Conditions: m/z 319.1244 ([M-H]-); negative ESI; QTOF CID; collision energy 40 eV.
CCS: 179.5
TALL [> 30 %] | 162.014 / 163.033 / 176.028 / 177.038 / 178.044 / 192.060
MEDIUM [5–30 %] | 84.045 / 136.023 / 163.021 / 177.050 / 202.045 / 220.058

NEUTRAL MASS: 320.1307
PRECURSOR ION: C15H19N4O2S-
FRAGMENTS: 202.045 C10H8N3S-, 192.060 C9H10N3S-, 178.044 C8H8N3S-, 177.050 C9H9N2S-, 176.028 C8H6N3S-, 163.033 C8H7N2S-, 162.014 C7H4N3S-, 84.045 C4H6NO-
FORMULA: C15H20N4O2S
RDBE: 8
GROUPS: lactam; alcohol; aniline nitrogen; thiophene; pyrimidine
SMILES: CCc1cc2c(NCC(O)CN3CCCC3=O)ncnc2s1
